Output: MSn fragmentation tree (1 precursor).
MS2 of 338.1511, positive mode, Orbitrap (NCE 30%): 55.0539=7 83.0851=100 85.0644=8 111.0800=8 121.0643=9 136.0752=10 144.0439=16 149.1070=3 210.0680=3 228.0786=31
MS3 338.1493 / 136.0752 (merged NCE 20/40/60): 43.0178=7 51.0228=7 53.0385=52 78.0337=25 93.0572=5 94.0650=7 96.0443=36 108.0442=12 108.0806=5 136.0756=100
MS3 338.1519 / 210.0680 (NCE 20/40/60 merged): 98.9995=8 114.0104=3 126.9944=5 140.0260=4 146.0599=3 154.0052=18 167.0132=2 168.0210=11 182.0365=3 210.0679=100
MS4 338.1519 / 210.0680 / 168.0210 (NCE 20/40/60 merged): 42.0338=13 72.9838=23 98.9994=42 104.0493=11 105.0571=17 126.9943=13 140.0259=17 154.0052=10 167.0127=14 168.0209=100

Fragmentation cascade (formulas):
C18H25ClNO3+, minus C7H12O2 gives C11H13ClNO+, minus C3H6 gives C8H7ClNO+
Adduct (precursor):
[M+H]+
Based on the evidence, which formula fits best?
C18H24ClNO3
Can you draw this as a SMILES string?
O=C(Nc1cc(Cl)ccc1OCC1CCCO1)C1CCCCC1
Compound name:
N-[5-chloro-2-(tetrahydro-2-furanylmethoxy)phenyl]cyclohexanecarboxamide
